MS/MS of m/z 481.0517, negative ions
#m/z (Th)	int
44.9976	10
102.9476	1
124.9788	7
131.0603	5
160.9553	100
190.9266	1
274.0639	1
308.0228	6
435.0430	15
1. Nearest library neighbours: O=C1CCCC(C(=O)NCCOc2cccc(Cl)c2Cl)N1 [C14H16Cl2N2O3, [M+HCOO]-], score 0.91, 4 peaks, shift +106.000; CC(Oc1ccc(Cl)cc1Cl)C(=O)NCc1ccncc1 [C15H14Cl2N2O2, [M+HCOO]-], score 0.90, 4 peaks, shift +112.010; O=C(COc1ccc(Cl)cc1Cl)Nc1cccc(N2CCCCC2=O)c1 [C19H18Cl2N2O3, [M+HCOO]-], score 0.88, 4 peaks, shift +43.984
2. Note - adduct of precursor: [M+HCOO]-
3. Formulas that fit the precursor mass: C19H14F2N2O6S (-1.3 ppm), C19H18Cl2N4O2S (+1.7 ppm), C19H11F3N2O7 (+3.8 ppm); 178 CHNOPSFCl formulas within 5 ppm
4. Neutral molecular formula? C19H18Cl2N4O2S
5. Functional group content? amide; thioether; benzene ring; aryl chloride
6. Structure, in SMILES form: CSc1nnc(CNC(=O)COc2ccc(Cl)cc2Cl)n1-c1cccc(C)c1
7. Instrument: Orbitrap ID-X
8. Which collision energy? merged NCE 15/20/60
